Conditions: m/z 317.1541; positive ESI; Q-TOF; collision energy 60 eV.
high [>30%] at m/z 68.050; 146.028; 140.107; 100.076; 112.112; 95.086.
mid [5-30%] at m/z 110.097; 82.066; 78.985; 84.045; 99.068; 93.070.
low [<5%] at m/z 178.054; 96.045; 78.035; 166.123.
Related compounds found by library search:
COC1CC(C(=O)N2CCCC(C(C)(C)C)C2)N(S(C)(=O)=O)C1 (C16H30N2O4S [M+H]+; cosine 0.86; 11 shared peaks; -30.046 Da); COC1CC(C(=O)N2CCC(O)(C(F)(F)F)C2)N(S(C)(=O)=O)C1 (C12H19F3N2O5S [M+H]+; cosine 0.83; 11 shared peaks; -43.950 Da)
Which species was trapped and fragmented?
[M+H]+
Formula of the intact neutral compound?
C14H24N2O4S
Can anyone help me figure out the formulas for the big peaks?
146.028 C5H8NO2S+, 140.107 C8H14NO+, 112.112 C7H14N+, 110.097 C7H12N+, 100.076 C5H10NO+, 95.086 C7H11+, 82.066 C5H8N+, 68.050 C4H6N+
Report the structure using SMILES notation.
COC1CC(C(=O)N2CC3CCCC3C2)N(S(C)(=O)=O)C1
